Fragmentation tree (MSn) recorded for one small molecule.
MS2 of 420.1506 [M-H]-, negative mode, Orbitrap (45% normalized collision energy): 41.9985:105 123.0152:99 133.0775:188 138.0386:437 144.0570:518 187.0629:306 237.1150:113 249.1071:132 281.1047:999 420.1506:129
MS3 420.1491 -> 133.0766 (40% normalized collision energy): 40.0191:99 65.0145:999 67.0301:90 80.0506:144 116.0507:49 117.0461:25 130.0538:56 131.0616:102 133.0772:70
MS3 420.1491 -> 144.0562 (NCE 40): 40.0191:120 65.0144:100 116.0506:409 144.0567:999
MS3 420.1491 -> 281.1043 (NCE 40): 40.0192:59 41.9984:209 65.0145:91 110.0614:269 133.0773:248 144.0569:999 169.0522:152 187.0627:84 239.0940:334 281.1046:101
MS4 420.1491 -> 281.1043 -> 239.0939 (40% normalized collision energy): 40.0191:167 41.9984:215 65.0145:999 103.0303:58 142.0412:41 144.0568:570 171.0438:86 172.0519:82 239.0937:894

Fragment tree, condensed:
C22H22N5O2S- -(C7H9NS)-> C15H13N4O2- -(C2H2O)-> C13H11N4O-
1. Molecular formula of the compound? C22H23N5O2S
2. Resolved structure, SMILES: CSc1cccc(NC(=O)C2CCN(C(=O)c3cc(-c4ccncc4)n[nH]3)CC2)c1
3. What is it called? N-[3-(METHYLSULFANYL)PHENYL]-1-[5-(PYRIDIN-4-YL)-1H-PYRAZOLE-3-CARBONYL]PIPERIDINE-4-CARBOXAMIDE
